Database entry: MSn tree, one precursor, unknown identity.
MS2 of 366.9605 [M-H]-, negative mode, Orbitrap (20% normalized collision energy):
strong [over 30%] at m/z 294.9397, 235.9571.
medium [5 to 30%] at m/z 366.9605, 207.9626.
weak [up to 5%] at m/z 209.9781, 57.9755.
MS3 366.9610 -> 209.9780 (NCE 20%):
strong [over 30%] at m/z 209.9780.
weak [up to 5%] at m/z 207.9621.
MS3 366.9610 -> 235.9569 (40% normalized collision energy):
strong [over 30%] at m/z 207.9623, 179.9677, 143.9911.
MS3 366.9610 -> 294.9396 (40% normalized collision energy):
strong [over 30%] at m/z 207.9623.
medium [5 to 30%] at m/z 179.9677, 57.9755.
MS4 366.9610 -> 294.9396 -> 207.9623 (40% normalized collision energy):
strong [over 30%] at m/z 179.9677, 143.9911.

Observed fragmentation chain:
C14H8ClN2O4S2- -(C3H4O2)-> C11H4ClN2O2S2-
- Empirical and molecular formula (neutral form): C14H9ClN2O4S2
- SMILES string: O=C(O)CCn1c(O)c(C2=c3cc(Cl)ccc3=NC2=O)sc1=S
